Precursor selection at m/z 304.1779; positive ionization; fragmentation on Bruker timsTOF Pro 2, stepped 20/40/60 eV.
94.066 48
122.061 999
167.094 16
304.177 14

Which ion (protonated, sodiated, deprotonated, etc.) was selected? [M+H]+
So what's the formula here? C15H21N5O2
For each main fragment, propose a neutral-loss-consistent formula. 122.061 C7H8NO+, 94.066 C6H8N+
Molecular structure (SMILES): N1(Cc2noc(C)n2)CCN(C(=O)c2ccc(C)n2C)CC1
